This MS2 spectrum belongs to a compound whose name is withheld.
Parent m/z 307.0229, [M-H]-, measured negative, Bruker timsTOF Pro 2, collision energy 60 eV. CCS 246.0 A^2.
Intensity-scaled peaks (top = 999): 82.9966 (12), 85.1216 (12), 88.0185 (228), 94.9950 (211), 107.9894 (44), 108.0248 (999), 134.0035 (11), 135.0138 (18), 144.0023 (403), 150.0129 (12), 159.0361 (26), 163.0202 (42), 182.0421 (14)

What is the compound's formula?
C13H10ClFN4S
So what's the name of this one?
2-chloro-4-fluoro-N-{[3-(thiophen-2-yl)-1H-1,2,4-triazol-5-yl]methyl}aniline
Can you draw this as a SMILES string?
Fc1ccc(NCc2nc(-c3cccs3)n[nH]2)c(Cl)c1
